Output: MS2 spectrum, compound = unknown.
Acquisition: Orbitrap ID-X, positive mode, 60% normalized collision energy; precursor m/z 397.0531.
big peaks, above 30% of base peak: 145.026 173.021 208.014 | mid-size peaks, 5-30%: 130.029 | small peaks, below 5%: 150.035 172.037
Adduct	[M+H]+
Formula	C16H11ClF6N2O
Name	Fluopyram
Smiles	c1ccc(C(=O)NCCc2ncc(C(F)(F)F)cc2Cl)c(C(F)(F)F)c1
